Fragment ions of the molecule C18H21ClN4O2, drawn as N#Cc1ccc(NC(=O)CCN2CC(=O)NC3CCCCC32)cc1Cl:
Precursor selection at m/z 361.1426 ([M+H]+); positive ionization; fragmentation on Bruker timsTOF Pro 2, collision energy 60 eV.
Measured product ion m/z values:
71.060 = 6 [C3H7N2+],
77.039 = 4 [C6H5+],
79.055 = 14 [C6H7+],
80.050 = 2 [C5H6N+],
81.070 = 28 [C6H9+],
94.066 = 3 [C6H8N+],
95.086 = 2 [C7H11+],
96.081 = 40 [C6H10N+],
98.097 = 24 [C6H12N+],
108.081 = 4 [C7H10N+],
110.097 = 70 [C7H12N+],
112.113 = 3 [C7H14N+],
122.097 = 24 [C8H12N+],
139.124 = 100 [C8H15N2+],
167.119 = 20 [C9H15N2O+]
